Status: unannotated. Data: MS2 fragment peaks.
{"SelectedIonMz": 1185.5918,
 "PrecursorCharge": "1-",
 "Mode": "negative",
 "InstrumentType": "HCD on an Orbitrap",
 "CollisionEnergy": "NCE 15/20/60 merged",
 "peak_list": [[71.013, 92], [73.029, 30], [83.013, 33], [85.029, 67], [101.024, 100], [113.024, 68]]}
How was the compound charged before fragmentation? [M+HCOO]-. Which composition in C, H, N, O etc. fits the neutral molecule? C54H92O25. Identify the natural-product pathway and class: Terpenoids; Triterpenoids. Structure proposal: CC(COC1OC(CO)C(O)C(O)C1O)C1CCC2(CCC3(C)C(CCC4C5(C)CCC(OC6OC(CO)C(O)C(O)C6OC6OC(CO)C(O)C(O)C6O)C(C)(COC6OC(CO)C(O)C(O)C6O)C5CCC43C)C2O)CO1. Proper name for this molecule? Hosenkoside K. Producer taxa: Impatiens balsamina.
